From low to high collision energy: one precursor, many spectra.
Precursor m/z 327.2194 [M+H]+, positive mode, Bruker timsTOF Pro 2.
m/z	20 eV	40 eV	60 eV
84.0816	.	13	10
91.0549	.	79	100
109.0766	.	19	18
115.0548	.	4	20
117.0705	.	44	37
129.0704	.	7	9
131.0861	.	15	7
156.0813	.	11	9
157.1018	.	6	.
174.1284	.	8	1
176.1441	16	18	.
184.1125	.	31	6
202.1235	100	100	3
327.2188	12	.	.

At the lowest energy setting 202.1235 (C13H16NO+) is the base peak; at the highest, 91.0549 (C7H7+) is.
{"fragments": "202.1235 C13H16NO+; 184.1125 C13H14N+; 176.1441 C12H18N+; 156.0813 C11H10N+; 131.0861 C10H11+; 117.0705 C9H9+; 115.0548 C9H7+; 109.0766 C6H9N2+", "formula": "C19H26N4O", "smiles": "Cn1cc(CCNC(=O)N2CCCCC2Cc2ccccc2)cn1", "name": "2-benzyl-N-[2-(1-methyl-1H-pyrazol-4-yl)ethyl]piperidine-1-carboxamide"}
